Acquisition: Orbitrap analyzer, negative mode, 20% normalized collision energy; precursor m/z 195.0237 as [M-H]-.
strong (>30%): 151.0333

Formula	C8H8N2O2S
Groups	carboxylic acid; thiophene; pyrazole
Smiles	Cc1nn(C)c2sc(C(=O)O)cc12
